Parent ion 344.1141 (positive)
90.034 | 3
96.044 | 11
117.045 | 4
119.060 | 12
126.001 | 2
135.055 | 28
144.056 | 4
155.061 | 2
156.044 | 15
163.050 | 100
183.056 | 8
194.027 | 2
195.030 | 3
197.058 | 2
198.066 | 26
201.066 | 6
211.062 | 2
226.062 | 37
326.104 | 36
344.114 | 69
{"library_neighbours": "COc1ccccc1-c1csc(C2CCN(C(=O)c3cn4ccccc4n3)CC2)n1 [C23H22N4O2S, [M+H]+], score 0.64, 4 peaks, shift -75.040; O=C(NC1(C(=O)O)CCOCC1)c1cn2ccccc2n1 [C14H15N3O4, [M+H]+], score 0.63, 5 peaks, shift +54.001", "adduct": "[M+H]+", "neutral_mass": "343.1069", "candidate_formulas": "C19H13N5O2 (-0.3 ppm), C11H15ClFN9O (-1.1 ppm), C9H19F2N7OS2 (+2.2 ppm), C14H16F3N5S (-3.0 ppm); 34 CHNOPSFCl formulas within 5 ppm", "formula": "C19H13N5O2", "neutral_losses": "H2O (water) to 326.104", "groups": "amide, benzene ring, pyridine, furan, imidazole", "smiles": "c1cc(NC(=O)c2cccn3ccnc23)cc2[nH]c(-c3ccco3)nc12", "instrument": "Orbitrap ID-X", "collision_energy": "merged NCE 20/45/60"}
